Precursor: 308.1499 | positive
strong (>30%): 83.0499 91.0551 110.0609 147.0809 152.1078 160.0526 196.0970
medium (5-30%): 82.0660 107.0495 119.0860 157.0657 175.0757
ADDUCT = [M+H]+
CANDIDATE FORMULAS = C9H21N7O3S (-0.1 ppm), C13H22FNO6 (-1.6 ppm), C16H21NO5 (+2.1 ppm); 23 CHNOPSFCl formulas within 10 ppm
FORMULA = C16H21NO5
NAME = 1-(3-hydroxy-3-methyl-2-phenoxybutanoyl)-3-methylazetidine-3-carboxylic acid
SMILES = CC1(C(=O)O)CN(C(=O)C(Oc2ccccc2)C(C)(C)O)C1
INSTRUMENT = Bruker timsTOF Pro 2
COLLISION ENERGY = 40 eV
CCS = 168.3
